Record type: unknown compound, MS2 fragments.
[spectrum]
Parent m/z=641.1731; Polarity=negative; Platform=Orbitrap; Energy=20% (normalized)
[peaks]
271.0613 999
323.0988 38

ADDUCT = [M+HCOO]-
FORMULA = C27H32O15
SMILES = COc1cc(OC2OC(COC3OC(CO)C(O)C(O)C3O)C(O)C(O)C2O)c2c(c1)cc(O)c1c(=O)cc(C)oc12
NAME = Isorubrofusarin-6-O-|A-gentiobioside
